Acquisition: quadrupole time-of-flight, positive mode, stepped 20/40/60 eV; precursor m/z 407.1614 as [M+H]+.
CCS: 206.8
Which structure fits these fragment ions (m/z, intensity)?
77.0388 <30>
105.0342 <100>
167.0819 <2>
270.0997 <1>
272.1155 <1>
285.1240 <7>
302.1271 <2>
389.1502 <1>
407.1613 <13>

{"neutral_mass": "406.1529", "formula": "C23H22N2O5", "rdbe": "14", "smiles": "COc1cc(NC(=O)c2ccccc2)c(OC)cc1NC(=O)COc1ccccc1"}
